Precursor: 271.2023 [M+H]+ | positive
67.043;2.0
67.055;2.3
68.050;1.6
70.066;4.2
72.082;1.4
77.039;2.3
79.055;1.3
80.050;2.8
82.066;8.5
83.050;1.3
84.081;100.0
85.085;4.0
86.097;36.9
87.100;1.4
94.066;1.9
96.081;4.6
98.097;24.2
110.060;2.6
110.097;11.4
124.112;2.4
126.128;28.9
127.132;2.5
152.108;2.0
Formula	C14H26N2O3
Diagnostic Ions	84.081 = tetrahydropyridinium (piperidine type)
Smiles	CCCN1CCCC(C(=O)N(C)CC(=O)OCC)C1
Instrument	Bruker timsTOF Pro 2
Collision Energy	60 eV
Ccs	167.0
